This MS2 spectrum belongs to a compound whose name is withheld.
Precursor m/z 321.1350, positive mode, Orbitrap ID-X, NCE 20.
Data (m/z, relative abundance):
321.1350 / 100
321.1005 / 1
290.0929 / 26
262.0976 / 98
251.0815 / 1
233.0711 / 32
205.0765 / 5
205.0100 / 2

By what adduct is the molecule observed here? [M+H]+. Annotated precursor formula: C18H17N4O2+. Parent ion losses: CH5N (methylamine) to 290.0929. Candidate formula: C18H16N4O2. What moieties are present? amide, benzene ring, pyridine. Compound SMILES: CNC(=O)CNC(=O)c1cc(-c2ccccn2)nc2ccccc12.
